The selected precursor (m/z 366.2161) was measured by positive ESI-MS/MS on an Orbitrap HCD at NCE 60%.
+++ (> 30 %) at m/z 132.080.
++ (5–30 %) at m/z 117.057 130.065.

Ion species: [M+H]+. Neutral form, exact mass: 365.2103. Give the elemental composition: C22H27N3O2. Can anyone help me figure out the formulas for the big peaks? 132.080 C9H10N+; 130.065 C9H8N+; 117.057 C8H7N+. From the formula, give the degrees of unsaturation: 11. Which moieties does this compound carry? amide; pyridine. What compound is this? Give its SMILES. CC(C)CN(C(=O)c1cc(C2CC2)[nH]c(=O)c1)C1CCCc2cccnc21.
